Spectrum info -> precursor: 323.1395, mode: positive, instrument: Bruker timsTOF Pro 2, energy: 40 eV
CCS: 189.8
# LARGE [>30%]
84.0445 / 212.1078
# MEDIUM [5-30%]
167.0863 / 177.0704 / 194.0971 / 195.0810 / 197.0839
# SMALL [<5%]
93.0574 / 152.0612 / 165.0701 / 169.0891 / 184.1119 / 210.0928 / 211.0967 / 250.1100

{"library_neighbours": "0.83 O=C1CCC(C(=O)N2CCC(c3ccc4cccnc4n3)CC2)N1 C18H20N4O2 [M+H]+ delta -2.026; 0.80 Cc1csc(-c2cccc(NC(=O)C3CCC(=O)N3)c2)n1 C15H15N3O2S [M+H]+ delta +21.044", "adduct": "[M+H]+", "formula": "C19H18N2O3", "fragments": "212.1078 C14H14NO+, 197.0839 C13H11NO+, 195.0810 C14H11O+, 194.0971 C14H12N+, 177.0704 C14H9+, 167.0863 C13H11+, 165.0701 C13H9+, 84.0445 C4H6NO+", "smiles": "O=C1CCC(C(=O)Nc2cccc(-c3ccc4c(c3)CCO4)c2)N1"}
